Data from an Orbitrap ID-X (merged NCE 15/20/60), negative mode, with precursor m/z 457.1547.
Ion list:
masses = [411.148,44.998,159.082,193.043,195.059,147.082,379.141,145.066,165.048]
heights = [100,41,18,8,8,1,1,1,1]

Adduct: [M+HCOO]-
Neutral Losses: CH2O2 (formic acid from the adduct) to 411.148
Formula: C23H25ClN2O3
Smiles: CN1C(=O)CCc2cc(C(=O)NCC3(c4ccc(Cl)cc4)CCOCC3)ccc21
